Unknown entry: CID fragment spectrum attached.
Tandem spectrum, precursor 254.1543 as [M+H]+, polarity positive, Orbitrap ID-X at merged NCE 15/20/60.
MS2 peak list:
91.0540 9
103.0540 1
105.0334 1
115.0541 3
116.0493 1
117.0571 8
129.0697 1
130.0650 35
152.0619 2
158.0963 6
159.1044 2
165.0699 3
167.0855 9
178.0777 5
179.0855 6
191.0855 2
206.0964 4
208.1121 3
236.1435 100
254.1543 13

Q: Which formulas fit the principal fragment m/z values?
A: 236.1435 C17H18N+; 167.0855 C13H11+; 130.0650 C9H8N+
Q: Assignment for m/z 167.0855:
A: C13H11+
Q: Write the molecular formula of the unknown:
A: C17H19NO
Q: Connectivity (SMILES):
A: OC(c1ccccc1)(c1ccccc1)C1CCCN1
